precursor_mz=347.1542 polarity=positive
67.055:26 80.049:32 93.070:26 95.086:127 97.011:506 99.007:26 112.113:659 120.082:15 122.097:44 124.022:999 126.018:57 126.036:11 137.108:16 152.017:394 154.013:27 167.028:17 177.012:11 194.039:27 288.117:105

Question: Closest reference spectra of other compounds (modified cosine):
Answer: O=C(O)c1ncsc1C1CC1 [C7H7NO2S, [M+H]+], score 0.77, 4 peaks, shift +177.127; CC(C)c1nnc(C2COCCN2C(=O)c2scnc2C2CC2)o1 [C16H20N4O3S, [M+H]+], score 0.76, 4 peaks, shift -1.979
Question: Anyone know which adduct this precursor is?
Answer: [M+H]+
Question: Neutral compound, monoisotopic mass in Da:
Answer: 346.1463
Question: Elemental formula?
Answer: C17H22N4O2S
Question: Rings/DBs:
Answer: 9
Question: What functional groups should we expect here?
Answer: amide; thiazole
Question: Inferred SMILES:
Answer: CC(=O)NC1(c2noc(-c3scnc3C3CC3)n2)CCCCCC1
Question: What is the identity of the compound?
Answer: N-{1-[5-(4-cyclopropyl-1,3-thiazol-5-yl)-1,2,4-oxadiazol-3-yl]cycloheptyl}acetamide
Question: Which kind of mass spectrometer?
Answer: Bruker timsTOF Pro 2
Question: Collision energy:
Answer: 40 eV
Question: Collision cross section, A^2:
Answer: 182.1
